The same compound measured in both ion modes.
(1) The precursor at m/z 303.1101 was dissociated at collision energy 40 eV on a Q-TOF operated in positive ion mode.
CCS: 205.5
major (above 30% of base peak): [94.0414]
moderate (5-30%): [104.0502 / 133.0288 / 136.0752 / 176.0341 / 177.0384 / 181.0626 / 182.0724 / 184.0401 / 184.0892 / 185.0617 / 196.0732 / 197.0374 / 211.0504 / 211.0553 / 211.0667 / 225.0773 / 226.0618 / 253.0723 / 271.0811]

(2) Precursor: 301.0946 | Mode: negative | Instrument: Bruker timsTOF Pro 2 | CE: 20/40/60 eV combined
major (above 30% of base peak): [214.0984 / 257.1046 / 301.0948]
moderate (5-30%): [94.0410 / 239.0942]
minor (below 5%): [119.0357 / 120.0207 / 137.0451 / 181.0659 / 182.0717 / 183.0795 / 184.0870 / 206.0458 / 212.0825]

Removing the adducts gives 302.1028 from 303.1101 as [M+H]+; 302.1019 from 301.0946 as [M-H]-.
1. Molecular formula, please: C14H14N4O4
2. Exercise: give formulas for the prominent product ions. from the [M+H]+ precursor, 253.0723 C13H9N4O2+, 176.0341 C9H6NO3+, 136.0752 C8H10NO+, 104.0502 C7H6N+, 94.0414 C4H4N3+
3. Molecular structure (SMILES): COCc1cc(NC(=O)c2nccnc2N)cc(C(=O)O)c1
